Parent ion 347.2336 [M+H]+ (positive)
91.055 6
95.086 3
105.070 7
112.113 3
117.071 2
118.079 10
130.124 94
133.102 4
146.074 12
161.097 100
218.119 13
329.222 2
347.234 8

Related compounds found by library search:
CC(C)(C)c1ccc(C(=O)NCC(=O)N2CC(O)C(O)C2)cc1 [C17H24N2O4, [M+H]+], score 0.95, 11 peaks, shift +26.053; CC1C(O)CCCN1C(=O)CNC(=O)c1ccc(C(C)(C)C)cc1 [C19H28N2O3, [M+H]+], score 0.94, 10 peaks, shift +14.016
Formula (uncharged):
C20H30N2O3
Major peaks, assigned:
218.119 C13H16NO2+; 161.097 C11H13O+; 146.074 C10H10O+; 130.124 C7H16NO+; 118.079 C9H10+
For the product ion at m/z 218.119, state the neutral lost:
C7H15NO
Substructures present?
amide, alcohol, benzene ring, pyrrolidine
Proposed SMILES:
CCC1C(CO)CCN1C(=O)CNC(=O)c1ccc(C(C)(C)C)cc1
Name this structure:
4-tert-butyl-N-{2-[2-ethyl-3-(hydroxymethyl)pyrrolidin-1-yl]-2-oxoethyl}benzamide
Which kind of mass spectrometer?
Bruker timsTOF Pro 2
Which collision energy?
stepped 20/40/60 eV
CCS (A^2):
197.2
